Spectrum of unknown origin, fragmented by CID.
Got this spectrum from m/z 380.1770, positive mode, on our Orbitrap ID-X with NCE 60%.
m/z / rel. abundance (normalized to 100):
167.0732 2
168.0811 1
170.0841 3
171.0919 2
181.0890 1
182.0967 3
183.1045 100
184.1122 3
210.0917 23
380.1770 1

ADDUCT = [M+H]+
NEUTRAL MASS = 379.1685
PRECURSOR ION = C25H22N3O+
FRAGMENTS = 210.0917 C14H12NO+, 184.1122 C13H14N+, 183.1045 C13H13N+, 182.0967 C13H12N+
FORMULA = C25H21N3O
RDBE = 17
CLASS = Pyridines and derivatives / Phenylpyridines
SMILES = Cc1cc(-c2ccc(CC(=O)Nc3ccc(-c4cccnc4)cc3)cc2)ccn1
NAME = Wnt-C59
